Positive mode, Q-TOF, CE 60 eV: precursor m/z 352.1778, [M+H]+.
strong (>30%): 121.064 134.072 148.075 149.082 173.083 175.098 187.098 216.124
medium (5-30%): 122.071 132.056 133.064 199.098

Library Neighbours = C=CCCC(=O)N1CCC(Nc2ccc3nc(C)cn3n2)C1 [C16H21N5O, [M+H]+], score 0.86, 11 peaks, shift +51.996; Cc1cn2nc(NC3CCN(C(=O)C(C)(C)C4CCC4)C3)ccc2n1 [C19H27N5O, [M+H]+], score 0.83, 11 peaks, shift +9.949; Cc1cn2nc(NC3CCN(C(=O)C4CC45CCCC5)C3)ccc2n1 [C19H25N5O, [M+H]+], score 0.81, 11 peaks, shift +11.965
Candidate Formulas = C16H22FN5O3 (-0.4 ppm), C19H21N5O2 (+2.8 ppm), C13H23F2N5O4 (-3.7 ppm), C14H22ClN9 (+5.3 ppm), C16H22F5N3 (-8.2 ppm); 38 CHNOPSFCl formulas within 10 ppm
Formula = C19H21N5O2
Fragments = 187.098 C10H11N4+; 175.098 C9H11N4+; 149.082 C7H9N4+; 148.075 C9H10NO+; 134.072 C7H8N3+
Groups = amide, benzene ring, pyrrolidine, imidazole
Smiles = c1cccc(OCC(=O)N2CCC(Nc3ccc4nc(C)cn4n3)C2)c1
